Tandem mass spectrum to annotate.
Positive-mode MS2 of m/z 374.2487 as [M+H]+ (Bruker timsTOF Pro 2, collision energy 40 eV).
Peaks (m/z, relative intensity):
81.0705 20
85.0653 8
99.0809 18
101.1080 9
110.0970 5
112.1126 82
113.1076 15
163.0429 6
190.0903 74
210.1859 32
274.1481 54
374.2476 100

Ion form [M+H]+; neutral M computed as 374.2487 - 1.0073 = 373.2414.
Of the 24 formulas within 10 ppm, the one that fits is C18H35N3O3S (+4.0 ppm, RDBE 3).
The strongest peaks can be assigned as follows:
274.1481 C13H24NO3S+, loss of C5H12N2
190.0903 C8H16NO2S+, loss of C10H20N2O
113.1076 C6H13N2+, loss of C12H23NO3S
112.1126 C7H14N+, loss of C11H22N2O3S
101.1080 C5H13N2+, loss of C13H23NO3S
99.0809 C6H11O+, loss of C12H25N3O2S
81.0705 C6H9+, loss of C12H27N3O3S
With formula C18H35N3O3S, the structure that explains the spectrum is CN1CCN(CC2(C)CCN(S(=O)(=O)CC3CCCCO3)CC2)CC1.
